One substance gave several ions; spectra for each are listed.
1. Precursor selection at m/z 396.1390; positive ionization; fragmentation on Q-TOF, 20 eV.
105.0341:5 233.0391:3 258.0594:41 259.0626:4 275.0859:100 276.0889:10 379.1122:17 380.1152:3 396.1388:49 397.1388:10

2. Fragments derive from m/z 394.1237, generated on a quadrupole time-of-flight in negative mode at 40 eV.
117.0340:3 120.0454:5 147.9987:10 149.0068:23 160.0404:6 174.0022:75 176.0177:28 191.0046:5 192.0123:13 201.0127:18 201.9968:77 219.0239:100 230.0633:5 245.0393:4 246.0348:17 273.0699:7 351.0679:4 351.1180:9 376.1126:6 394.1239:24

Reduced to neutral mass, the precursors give 395.1317 from 396.1390 as [M+H]+; 395.1310 from 394.1237 as [M-H]-.
FORMULA: C21H21N3O3S
FRAGMENTS: from the [M+H]+ precursor, 379.1122 C21H19N2O3S+, 275.0859 C14H15N2O2S+, 258.0594 C14H12NO2S+, 105.0341 C7H5O+
SMILES: CCCC(NC(=O)c1ccccc1)c1nc(-c2ccc(O)c(C(N)=O)c2)cs1
